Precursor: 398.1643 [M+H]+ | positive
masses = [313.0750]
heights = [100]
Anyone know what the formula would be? C20H23N5O2S. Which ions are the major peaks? 313.0750 C15H13N4O2S+. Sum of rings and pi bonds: 12. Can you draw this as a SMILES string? n1cc2c(C)nnc(SCC(=O)N3CCCCC3)c2n1-c1ccccc1OC. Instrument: Orbitrap ID-X. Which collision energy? 20% (normalized).
